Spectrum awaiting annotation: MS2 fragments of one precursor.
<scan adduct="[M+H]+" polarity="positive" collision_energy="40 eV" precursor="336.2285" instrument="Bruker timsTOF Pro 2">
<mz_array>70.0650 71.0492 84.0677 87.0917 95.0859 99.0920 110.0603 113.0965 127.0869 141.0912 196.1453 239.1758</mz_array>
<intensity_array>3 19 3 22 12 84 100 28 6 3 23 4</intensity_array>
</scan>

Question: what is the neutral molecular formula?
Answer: C18H29N3O3
Question: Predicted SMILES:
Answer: CCC1OCCCC1C(=O)N1CCN(Cc2nc(C)c(C)o2)CC1
